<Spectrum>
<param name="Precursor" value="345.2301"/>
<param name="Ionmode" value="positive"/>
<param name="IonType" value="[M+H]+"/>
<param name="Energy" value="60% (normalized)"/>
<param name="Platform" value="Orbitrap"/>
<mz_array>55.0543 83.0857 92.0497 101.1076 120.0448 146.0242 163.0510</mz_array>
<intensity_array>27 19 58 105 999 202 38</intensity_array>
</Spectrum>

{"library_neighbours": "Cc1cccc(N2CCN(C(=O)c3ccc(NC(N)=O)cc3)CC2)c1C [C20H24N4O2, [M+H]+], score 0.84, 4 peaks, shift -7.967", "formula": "C19H28N4O2", "fragments": "146.0242 C8H4NO2+, 120.0448 C7H6NO+, 101.1076 C5H13N2+", "rdbe": "8", "smiles": "CN1CCN(C(=O)c2ccccc2NC(=O)NC2CCCCC2)CC1"}
